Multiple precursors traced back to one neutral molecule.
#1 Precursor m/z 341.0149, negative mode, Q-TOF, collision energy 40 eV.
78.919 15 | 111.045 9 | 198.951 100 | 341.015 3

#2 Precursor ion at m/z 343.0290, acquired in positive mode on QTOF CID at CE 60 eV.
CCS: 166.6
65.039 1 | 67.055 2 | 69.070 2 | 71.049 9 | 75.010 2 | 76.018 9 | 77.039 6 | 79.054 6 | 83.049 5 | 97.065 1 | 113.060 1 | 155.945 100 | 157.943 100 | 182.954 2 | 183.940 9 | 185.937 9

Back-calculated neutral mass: 342.0222 from 341.0149 as [M-H]-, 342.0217 from 343.0290 as [M+H]+.
{"formula": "C13H15BrN2O4", "fragments": "from the [M+H]+ precursor, 183.940 C6H3BrNO+; 155.945 C5H3BrN+; 77.039 C6H5+; 76.018 C5H2N+; 71.049 C4H7O+", "smiles": "c1cc(Br)cnc1C(=O)NC1(CC(=O)O)CCOCC1", "name": "2-[4-(5-bromopyridine-2-amido)oxan-4-yl]acetic acid"}
